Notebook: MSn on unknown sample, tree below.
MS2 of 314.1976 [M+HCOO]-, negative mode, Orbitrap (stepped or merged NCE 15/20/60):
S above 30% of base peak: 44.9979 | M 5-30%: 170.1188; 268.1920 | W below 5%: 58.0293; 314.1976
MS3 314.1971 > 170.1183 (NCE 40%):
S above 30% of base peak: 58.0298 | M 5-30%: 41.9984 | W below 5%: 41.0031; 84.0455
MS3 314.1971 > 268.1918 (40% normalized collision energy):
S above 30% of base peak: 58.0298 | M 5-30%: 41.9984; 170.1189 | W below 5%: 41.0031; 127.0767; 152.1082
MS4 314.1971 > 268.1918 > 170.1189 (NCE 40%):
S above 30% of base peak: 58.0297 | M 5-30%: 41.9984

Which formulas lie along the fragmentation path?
C16H28NO5- -(C7H12O3)-> C9H16NO2-
C16H28NO5- -(CH2O2)-> C15H26NO3- -(C6H10O)-> C9H16NO2-
Anyone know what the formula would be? C15H27NO3. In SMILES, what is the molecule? CC(NC(=O)CC1(O)CCCCC1)C1CCOCC1.
